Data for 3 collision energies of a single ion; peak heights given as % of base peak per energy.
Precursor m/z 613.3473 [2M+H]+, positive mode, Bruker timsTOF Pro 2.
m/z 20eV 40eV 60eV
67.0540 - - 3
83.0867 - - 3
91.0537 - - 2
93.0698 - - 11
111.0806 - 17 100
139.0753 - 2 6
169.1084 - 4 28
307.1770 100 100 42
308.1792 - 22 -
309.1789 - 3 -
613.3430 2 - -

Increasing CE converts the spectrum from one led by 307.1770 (C15H23N4O3+) to one led by 111.0806 (C7H11O+).
1. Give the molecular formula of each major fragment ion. 307.1770 C15H23N4O3+, 169.1084 C7H13N4O+, 111.0806 C7H11O+, 93.0698 C7H9+
2. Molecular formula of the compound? C15H22N4O3
3. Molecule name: 5-(1-{2-methyl-7-oxabicyclo[2.2.1]heptane-2-carbonyl}piperidin-3-yl)-2,3-dihydro-1H-1,2,4-triazol-3-one
4. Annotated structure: CC1(C(=O)N2CCCC(c3nc(=O)[nH][nH]3)C2)CC2CCC1O2
